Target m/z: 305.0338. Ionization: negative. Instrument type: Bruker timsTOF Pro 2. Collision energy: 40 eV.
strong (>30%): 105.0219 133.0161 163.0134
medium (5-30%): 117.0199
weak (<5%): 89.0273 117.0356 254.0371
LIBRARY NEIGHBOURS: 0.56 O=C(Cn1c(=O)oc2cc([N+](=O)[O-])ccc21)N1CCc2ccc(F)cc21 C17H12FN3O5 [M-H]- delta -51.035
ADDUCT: [M-H]-
FORMULA: C14H11ClN2O4
FRAGMENTS: 163.0134 C7H3N2O3-; 117.0356 C8H5O-; 89.0273 C6H3N-
SMILES: COc1cccc(Cl)c1C(=O)Nc1ccc([N+](=O)[O-])cc1
NAME: 2-chloro-6-methoxy-N-(4-nitrophenyl)benzamide
